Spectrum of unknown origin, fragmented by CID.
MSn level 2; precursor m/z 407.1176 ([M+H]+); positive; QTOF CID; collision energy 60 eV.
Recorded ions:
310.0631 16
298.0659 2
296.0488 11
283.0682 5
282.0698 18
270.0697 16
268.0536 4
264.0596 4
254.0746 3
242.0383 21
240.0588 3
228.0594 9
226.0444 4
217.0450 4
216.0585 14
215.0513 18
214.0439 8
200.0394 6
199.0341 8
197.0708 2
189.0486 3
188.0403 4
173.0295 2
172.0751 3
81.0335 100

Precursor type [M+H]+; M(neutral) = 407.1176 - 1.0073 = 406.1103 Da.
202 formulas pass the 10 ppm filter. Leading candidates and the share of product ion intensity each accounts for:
C19H12F2N8O +0.3 ppm, 98%
C16H21F2N2O6P -0.5 ppm, 96%
C21H18N4O3S +0.9 ppm, 100%
C13H14N10O6 +1.3 ppm, 100%
C11H16F2N10O3S +1.9 ppm, 98%
C13H14N10O6 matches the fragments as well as C21H18N4O3S; still, the formula is C21H18N4O3S (+0.9 ppm, RDBE 15).
Given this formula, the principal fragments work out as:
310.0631 C16H12N3O2S+, loss of C5H7NO
296.0488 C15H10N3O2S+, loss of C6H9NO
282.0698 C15H12N3OS+, loss of C6H7NO2
270.0697 C14H12N3OS+, loss of C7H7NO2
242.0383 C12H8N3OS+, loss of C9H11NO2
216.0585 C11H10N3S+, loss of C10H9NO3
81.0335 C5H5O+, loss of C16H14N4O2S
We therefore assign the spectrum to c1cc(NC(=O)C2CC(=O)N(Cc3ccco3)C2)ccc1-c1cn2ccsc2n1, a compound of formula C21H18N4O3S.
